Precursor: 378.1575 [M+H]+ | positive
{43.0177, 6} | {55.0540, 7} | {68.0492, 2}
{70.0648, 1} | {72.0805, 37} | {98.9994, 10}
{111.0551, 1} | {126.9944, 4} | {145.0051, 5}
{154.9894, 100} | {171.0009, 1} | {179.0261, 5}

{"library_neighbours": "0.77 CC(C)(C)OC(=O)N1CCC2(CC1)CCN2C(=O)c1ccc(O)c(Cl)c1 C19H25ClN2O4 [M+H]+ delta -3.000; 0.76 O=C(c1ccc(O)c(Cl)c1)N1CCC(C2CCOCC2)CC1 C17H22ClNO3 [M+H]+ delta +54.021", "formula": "C19H24ClN3O3", "name": "5-chloro-N-[1-(3-cyclopropyl-1,2,4-oxadiazol-5-yl)-2-methylpropyl]-2-(propan-2-yloxy)benzamide", "smiles": "CC(C)Oc1ccc(Cl)cc1C(=O)NC(c1nc(C2CC2)no1)C(C)C", "instrument": "Orbitrap ID-X", "collision_energy": "60% (normalized)"}
